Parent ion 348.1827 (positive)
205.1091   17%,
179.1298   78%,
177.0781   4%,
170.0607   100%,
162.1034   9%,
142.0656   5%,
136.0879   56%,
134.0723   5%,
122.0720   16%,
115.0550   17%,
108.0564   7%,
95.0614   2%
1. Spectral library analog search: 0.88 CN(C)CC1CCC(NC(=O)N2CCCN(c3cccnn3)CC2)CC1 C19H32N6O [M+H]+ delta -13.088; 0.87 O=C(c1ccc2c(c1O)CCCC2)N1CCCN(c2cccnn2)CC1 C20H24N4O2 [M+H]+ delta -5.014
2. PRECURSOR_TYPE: [M+H]+
3. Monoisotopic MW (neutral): 347.1746
4. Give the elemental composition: C20H21N5O
5. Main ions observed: 205.1091 C10H13N4O+; 179.1298 C9H15N4+; 170.0607 C11H8NO+; 136.0879 C7H10N3+; 122.0720 C6H8N3+
6. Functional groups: amide; benzene ring
7. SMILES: O=C(c1ccc(-c2ccccc2)[nH]1)N1CCCN(c2cccnn2)CC1
8. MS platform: Bruker timsTOF Pro 2
9. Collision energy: 40 eV
10. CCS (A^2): 181.5
